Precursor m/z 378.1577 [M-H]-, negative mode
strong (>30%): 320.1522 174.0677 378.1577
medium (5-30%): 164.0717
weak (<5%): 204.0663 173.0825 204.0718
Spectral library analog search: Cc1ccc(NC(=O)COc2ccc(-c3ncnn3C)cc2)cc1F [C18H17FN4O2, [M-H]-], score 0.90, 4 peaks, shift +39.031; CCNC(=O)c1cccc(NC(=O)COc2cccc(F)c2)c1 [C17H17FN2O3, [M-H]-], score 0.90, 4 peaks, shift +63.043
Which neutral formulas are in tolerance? C20H21N5O3 (+1.4 ppm), C16H26FNO8 (+1.9 ppm), C16H25F3N3O2P (+3.5 ppm), C13H29F3N3O2PS (-5.4 ppm); 79 CHNOPSFCl formulas within 10 ppm
Deduce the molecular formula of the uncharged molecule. C20H21N5O3
MS2 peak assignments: 320.1522 C18H18N5O-; 174.0677 C9H8N3O-; 164.0717 C9H10NO2-
What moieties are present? amide, benzene ring
Structural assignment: c1cc(OCC(=O)Nc2cccc(C(=O)NCC)c2)ccc1-c1ncnn1C
Instrument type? Bruker timsTOF Pro 2
Collision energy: 20 eV
CCS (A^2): 199.7
